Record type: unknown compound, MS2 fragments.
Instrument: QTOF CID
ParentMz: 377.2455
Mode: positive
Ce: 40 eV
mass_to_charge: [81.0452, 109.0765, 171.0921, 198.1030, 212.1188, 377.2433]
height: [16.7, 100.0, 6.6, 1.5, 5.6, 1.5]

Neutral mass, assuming [M+H]+: 377.2455 - 1.0073 = 376.2382 Da.
How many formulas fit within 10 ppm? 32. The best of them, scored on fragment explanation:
C19H37O5P +1.0 ppm, 100%
C22H28N6 +1.8 ppm, 100%
C21H32N2O4 +5.4 ppm, 100%
C19H32N6S -7.2 ppm, 100%
Fragment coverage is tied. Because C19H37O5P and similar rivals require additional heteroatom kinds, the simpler C22H28N6 is chosen (+1.8 ppm; RDBE 12).
So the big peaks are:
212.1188 C13H14N3+, loss of C9H15N3
171.0921 C11H11N2+, loss of C11H18N4
109.0765 C6H9N2+, loss of C16H20N4
81.0452 C4H5N2+, loss of C18H24N4
Interpreted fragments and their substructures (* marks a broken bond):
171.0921 *c1ccnc(Cc2ccccc2)n1
109.0765 *Cc1cnn(CC)c1
The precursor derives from 1-(2-benzylpyrimidin-4-yl)-4-[(1-ethyl-1H-pyrazol-4-yl)methyl]-1,4-diazepane (C22H28N6), SMILES CCn1cc(CN2CCCN(c3ccnc(Cc4ccccc4)n3)CC2)cn1.
